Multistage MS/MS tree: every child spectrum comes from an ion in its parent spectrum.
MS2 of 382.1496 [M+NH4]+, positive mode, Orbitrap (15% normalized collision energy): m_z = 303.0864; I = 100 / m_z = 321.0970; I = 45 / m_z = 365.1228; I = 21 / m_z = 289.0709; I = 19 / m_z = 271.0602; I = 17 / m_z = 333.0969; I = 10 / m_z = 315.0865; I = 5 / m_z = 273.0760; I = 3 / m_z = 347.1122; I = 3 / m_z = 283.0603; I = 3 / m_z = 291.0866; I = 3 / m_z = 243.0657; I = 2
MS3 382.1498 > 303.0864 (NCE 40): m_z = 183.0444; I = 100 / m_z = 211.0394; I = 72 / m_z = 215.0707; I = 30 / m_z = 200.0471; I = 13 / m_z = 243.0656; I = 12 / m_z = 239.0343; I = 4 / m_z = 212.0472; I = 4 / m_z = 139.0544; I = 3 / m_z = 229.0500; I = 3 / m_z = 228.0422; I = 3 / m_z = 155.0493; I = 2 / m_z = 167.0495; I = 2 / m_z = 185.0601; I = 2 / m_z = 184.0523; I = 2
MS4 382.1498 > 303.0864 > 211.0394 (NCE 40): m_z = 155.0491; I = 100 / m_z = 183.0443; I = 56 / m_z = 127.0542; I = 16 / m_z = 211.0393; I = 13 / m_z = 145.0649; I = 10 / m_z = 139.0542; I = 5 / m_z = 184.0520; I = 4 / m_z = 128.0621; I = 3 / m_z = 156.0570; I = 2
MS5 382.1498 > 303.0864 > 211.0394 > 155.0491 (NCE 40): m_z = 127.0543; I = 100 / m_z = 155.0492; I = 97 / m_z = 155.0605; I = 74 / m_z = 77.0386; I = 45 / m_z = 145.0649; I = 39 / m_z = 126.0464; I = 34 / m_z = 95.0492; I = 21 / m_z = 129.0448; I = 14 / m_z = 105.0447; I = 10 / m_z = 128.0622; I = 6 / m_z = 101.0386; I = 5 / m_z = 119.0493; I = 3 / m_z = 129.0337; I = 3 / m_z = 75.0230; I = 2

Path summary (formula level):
C18H24NO8+ -(C2H9NO2)-> C16H15O6+ -(C3H8O3)-> C13H7O3+ -(C2O2)-> C11H7O+
Formula	C18H20O8
Smiles	O1C(CC(=O)OC)CC2(C(=O)c3c(O)cccc3C2(O)C(=O)OC)C1C
